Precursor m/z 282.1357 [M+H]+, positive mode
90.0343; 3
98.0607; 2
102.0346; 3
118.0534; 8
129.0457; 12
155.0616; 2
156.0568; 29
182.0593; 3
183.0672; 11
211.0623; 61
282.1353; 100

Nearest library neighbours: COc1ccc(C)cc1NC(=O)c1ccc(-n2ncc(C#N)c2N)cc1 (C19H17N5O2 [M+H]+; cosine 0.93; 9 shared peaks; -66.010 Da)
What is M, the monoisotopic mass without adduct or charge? 281.1277
Possible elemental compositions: C15H15N5O (+2.7 ppm), C14H20ClN3O (-3.8 ppm), C10H15F4N5 (+7.3 ppm), C12H21F2NO2S (+8.2 ppm); 18 CHNOPSFCl formulas within 10 ppm
Predicted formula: C15H15N5O
Annotated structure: N#Cc1cnn(-c2ccc(C(=O)N3CCCC3)cc2)c1N
MS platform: Bruker timsTOF Pro 2
Collision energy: stepped 20/40/60 eV
CCS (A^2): 173.9
